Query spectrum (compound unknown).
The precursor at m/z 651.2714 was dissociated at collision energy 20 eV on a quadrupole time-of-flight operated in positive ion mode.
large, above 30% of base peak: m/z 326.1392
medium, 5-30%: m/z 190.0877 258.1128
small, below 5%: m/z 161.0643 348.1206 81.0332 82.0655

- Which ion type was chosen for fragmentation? [2M+H]+
- Exact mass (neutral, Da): 325.1314
- Precursor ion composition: C38H39N2O8+
- Give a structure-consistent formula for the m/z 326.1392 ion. C19H20NO4+
- Best-fit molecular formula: C19H19NO4
- What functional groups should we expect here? amide; benzene ring; furan
- Write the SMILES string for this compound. Cc1ccc(OCC(=O)N(Cc2ccco2)Cc2ccco2)cc1
